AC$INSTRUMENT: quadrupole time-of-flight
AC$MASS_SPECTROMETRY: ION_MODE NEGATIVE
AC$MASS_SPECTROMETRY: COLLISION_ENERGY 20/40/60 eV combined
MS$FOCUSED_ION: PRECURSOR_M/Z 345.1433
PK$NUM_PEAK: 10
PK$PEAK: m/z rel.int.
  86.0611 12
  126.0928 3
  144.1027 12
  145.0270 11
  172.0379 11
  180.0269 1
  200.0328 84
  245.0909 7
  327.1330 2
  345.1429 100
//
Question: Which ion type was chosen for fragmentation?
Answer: [M-H]-
Question: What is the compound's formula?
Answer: C16H21F3N2O3
Question: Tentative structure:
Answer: CN(CC1(O)CCOCC1)C(=O)NCc1ccc(C(F)(F)F)cc1
